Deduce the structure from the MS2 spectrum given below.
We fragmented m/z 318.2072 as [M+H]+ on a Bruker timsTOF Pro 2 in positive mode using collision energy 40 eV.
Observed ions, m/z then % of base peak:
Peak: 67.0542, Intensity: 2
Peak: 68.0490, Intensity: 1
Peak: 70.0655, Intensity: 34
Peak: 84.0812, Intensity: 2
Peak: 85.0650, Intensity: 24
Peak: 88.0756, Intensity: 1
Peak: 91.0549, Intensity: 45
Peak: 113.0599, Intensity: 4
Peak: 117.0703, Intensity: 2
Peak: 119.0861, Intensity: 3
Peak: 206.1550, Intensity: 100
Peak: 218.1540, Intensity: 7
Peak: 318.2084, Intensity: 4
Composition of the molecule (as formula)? C19H27NO3
Molecular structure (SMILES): O=C(C1CCCOC1)N1CCC(OCCCc2ccccc2)C1
